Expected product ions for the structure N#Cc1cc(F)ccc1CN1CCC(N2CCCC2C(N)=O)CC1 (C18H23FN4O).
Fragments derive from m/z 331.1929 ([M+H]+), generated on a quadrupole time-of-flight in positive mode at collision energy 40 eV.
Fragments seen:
strong (>30%): 134.041 [C8H5FN+] 217.114 [C13H14FN2+]
medium (5-30%): 163.068 [C9H8FN2+] 189.084 [C11H10FN2+]
weak (<5%): 186.072 [C12H9FN+]
